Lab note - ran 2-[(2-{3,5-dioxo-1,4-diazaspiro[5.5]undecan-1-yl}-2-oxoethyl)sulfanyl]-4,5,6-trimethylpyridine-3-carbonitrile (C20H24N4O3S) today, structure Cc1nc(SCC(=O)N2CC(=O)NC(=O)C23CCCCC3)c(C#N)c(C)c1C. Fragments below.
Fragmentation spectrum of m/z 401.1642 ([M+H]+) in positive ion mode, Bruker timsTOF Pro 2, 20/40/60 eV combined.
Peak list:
Peak m/z	abundance	ion
118.065	8	C8H8N+
145.076	17	C9H9N2+
147.092	5	C9H11N2+
164.053	2	C9H10NS+
191.065	100	C10H11N2S+
193.061	5	C9H9N2O3+
219.060	70	C11H11N2OS+
221.057	4
401.164	7	C20H25N4O3S+
Collision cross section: 198.5
